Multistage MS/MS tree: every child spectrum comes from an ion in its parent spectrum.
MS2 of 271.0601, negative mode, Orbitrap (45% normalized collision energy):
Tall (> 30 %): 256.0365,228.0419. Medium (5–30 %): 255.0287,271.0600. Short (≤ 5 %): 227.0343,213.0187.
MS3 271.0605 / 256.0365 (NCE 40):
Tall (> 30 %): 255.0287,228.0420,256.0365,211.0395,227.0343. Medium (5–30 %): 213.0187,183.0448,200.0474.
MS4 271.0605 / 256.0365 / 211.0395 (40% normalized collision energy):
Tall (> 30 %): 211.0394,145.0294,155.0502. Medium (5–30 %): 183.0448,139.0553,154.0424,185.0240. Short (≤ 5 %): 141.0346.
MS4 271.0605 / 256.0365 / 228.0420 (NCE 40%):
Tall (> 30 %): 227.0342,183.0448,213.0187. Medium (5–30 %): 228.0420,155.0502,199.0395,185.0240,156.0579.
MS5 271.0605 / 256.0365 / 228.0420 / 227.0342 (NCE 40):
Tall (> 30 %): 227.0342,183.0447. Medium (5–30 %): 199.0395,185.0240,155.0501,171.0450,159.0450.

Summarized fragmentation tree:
C15H11O5-, minus CH3 gives C14H8O5-, minus CHO2 gives C13H7O3-
C15H11O5-, minus CH3 gives C14H8O5-, minus CO gives C13H8O4-, minus H gives C13H7O4-
PRECURSOR_TYPE: [M-H]-
State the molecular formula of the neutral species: C15H12O5
Based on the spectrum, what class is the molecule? Phenylpropanoids and polyketides > Coumarins and derivatives
State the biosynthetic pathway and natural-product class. Shikimates and Phenylpropanoids / Coumarins
Predicted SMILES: COc1cc(O)c2c(=O)oc3cc(O)cc(C)c3c2c1
Name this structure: Alternariol monomethyl ether
